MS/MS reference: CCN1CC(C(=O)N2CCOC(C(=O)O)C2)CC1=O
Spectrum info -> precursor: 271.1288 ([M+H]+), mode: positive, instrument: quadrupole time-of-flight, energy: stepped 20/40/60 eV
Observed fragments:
- LARGE (over 30%): 271.1299 [C12H19N2O5+], 214.0720 [C9H12NO5+]
- MEDIUM (5 to 30%): 186.0769 [C8H12NO4+], 132.0667 [C5H10NO3+], 112.0765 [C6H10NO+], 86.0612 [C4H8NO+], 84.0455 [C4H6NO+]
- SMALL (up to 5%): 225.1235 [C11H17N2O3+]
